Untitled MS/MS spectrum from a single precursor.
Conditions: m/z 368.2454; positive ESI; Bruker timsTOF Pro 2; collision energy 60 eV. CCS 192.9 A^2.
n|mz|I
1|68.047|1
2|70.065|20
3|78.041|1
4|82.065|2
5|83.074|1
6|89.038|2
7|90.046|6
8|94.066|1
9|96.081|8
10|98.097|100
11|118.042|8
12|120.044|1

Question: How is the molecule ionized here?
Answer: [M+H]+
Question: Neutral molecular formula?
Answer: C21H29N5O
Question: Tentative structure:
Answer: CN1CCCC(N2CCN(C(=O)c3ccc(Cn4ccnc4)cc3)CC2)C1
